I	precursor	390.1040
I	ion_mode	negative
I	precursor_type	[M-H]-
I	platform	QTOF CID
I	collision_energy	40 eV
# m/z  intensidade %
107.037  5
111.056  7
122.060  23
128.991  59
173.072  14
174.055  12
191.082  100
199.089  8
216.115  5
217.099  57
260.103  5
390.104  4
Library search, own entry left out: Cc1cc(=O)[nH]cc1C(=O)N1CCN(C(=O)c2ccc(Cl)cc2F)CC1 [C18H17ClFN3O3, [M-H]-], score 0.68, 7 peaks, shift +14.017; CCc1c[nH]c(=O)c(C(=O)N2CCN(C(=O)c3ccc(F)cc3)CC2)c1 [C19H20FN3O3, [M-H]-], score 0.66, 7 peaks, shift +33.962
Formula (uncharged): C19H19ClFN3O3
Can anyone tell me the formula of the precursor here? C19H18ClFN3O3-
Functional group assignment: amide, benzene ring, pyridine, piperazine, aryl fluoride, aryl chloride
Record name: 3-[4-(2-chloro-6-fluorobenzoyl)piperazine-1-carbonyl]-5-ethyl-1,2-dihydropyridin-2-one
Structure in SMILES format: c1(Cl)cccc(F)c1C(=O)N1CCN(C(=O)c2cc(CC)c[nH]c2=O)CC1
